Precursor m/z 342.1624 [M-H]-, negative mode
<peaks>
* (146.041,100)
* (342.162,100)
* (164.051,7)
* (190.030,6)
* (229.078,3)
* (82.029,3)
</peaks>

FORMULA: C19H22FN3O2
FRAGMENTS: 229.078 C13H10FN2O-; 146.041 C9H5FN-; 82.029 C4H4NO-
SMILES: O=C(NCC1CCN1C1CCOCC1)c1cc(F)c2ncccc2c1
INSTRUMENT: Orbitrap ID-X
COLLISION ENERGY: stepped or merged NCE 20/45/60
